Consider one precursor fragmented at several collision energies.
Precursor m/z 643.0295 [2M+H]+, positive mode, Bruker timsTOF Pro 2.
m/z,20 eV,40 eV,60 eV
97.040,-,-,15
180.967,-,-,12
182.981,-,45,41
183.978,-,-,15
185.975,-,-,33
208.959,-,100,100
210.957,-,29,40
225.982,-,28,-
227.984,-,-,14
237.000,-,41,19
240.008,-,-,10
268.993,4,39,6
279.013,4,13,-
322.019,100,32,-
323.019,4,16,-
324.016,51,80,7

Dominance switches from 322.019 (C13H13BrN3O2+) to 208.959 (C9H6BrO+) across the collision energy range.
Formula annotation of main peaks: 322.019 C13H13BrN3O2+; 279.013 C12H12BrN2O+; 268.993 C10H10BrN2O2+; 208.959 C9H6BrO+; 183.978 C7H7BrN+; 182.981 C8H8Br+; 180.967 C8H6Br+; 97.040 C4H5N2O+. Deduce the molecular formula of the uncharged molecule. C13H12BrN3O2. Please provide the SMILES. N#CCCN1C(=O)CC(c2cccc(Br)c2)NC1=O.
